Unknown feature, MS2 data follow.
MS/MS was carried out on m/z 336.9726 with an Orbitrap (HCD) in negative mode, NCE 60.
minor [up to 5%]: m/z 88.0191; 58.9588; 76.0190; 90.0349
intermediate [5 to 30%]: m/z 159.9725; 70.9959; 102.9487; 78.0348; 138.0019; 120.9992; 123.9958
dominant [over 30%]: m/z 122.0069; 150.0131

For [M-H]- the neutral molecule weighs 336.9726 + 1.0073 = 337.9799.
Considering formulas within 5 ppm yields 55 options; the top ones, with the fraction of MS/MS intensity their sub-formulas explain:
C8H5ClF2N6O3S -0.5 ppm, 95%
C13H8Cl2N4OS +0.9 ppm, 95%
C12H8ClN4O2PS +1.4 ppm, 95%
C10H9Cl2FN4O2S -2.5 ppm, 95%
C10H7N6O2PS2 -3.2 ppm, 95%
Fragments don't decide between C13H8Cl2N4OS and C10H7N6O2PS2 here. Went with C13H8Cl2N4OS (+0.9 ppm, RDBE 11).
Which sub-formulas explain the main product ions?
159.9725 C6H4Cl2N-, loss of C7H3N3OS
150.0131 C6H4N3S-, loss of C7H3Cl2NO
123.9958 C6H3ClN-, loss of C7H4ClN3OS
88.0191 C6H2N-, loss of C7H5Cl2N3OS
Bond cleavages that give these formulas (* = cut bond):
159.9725 *Nc1ccc(Cl)c(Cl)c1
150.0131 *Nc1ccc2nnsc2c1
Result: BTdCPU | C13H8Cl2N4OS | O=C(Nc1ccc(Cl)c(Cl)c1)Nc1ccc2nnsc2c1
